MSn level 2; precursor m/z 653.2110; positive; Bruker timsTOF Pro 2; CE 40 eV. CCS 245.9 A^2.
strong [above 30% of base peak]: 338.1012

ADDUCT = [2M+Na]+
FORMULA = C17H17NO5
